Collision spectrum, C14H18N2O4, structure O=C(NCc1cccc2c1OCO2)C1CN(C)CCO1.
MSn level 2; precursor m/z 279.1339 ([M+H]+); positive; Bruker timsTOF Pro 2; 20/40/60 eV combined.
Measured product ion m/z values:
77.0397 : 14,
79.0554 : 4,
100.0767 : 10,
105.0346 : 6,
135.0451 : 100,
143.0826 : 4,
279.1344 : 42
